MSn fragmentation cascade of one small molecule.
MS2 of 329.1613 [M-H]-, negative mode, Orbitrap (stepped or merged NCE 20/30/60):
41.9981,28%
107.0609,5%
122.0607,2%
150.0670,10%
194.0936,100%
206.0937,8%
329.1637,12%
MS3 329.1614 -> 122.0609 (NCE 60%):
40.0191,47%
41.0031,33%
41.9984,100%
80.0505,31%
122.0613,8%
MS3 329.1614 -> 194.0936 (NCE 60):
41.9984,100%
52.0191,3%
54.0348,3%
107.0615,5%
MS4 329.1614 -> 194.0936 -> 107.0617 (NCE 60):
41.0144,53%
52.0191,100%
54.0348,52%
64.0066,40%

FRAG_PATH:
C17H21N4O3- -(C10H13N3O2)-> C7H8NO-
C17H21N4O3- -(C8H9NO)-> C9H12N3O2- -(C3H5NO2)-> C6H7N2-
Q: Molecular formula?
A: C17H22N4O3
Q: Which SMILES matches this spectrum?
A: Cc1cc(C)c(CNC(=O)c2n[nH]c3c2CC(C)OC3C)c(=O)[nH]1
